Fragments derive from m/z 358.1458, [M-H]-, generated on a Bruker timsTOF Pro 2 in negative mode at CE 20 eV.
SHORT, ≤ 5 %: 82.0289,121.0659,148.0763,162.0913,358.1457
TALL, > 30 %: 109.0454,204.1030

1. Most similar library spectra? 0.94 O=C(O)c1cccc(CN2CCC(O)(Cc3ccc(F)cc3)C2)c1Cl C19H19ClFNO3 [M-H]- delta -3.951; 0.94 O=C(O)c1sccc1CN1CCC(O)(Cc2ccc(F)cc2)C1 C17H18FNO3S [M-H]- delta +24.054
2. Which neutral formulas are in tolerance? C20H22FNO4 (-0.6 ppm), C15H22F5NO3 (+3.0 ppm), C15H25F4NO2S (-3.2 ppm), C18H27F2NS2 (-6.2 ppm); 66 CHNOPSFCl formulas within 10 ppm
3. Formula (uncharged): C20H22FNO4
4. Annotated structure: OC(=O)C(c1cccc(OC)c1)N1CCC(O)(Cc2ccc(F)cc2)C1
